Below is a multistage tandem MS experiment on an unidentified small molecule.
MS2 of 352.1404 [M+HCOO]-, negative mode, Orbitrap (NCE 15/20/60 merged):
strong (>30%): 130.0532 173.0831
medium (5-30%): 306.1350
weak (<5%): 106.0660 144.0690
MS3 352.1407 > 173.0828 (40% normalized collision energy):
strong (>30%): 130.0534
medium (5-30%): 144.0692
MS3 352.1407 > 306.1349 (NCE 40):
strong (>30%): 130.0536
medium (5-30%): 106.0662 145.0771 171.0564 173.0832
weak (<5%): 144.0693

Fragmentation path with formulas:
C18H18N5O3- -(C9H9NO3)-> C9H9N4-
C18H18N5O3- -(CH2O2)-> C17H16N5O-
{"formula": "C17H17N5O", "smiles": "Cc1cn(-c2ccc(NC(=O)Nc3ccccc3C)cc2)nn1", "name": "DDX3-IN-1"}
